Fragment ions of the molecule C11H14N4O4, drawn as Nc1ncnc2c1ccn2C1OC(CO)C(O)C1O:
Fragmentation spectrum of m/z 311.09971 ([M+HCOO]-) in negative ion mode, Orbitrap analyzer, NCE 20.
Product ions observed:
Dominant (>30%) at m/z 44.99771	265.09332.
Intermediate (5-30%) at m/z 133.05153.
